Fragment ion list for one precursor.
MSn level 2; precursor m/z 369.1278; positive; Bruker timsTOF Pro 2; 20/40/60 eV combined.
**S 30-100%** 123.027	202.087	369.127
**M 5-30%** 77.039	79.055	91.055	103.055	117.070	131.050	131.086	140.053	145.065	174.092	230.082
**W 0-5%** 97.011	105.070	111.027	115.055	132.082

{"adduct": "[M+H]+", "formula": "C20H20N2O3S", "rdbe": "12", "name": "3-methyl-1-(2-oxo-2-{4H,5H,6H,7H-thieno[3,2-c]pyridin-5-yl}ethyl)-3-phenylpyrrolidine-2,5-dione", "smiles": "CC1(c2ccccc2)CC(=O)N(CC(=O)N2CCc3sccc3C2)C1=O"}
